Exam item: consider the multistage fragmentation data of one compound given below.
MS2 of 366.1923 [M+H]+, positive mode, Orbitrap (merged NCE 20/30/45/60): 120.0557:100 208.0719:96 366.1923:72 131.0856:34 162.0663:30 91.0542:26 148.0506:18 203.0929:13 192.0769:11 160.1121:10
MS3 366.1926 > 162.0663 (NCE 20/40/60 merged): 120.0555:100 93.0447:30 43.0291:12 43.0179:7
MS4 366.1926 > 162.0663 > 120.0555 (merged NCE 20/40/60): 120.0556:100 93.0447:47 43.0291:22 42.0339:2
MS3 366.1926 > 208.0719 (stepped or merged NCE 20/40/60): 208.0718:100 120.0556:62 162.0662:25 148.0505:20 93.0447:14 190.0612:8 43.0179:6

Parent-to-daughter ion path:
C20H24N5O2+ -(C12H16N2O)-> C8H8N3O+ -(C2H2O)-> C6H6N3+
{"formula": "C20H23N5O2", "smiles": "Cc1oc(-c2cnn(C)c2)nc1C(=O)N1CC(CN)C(c2ccccc2)C1"}
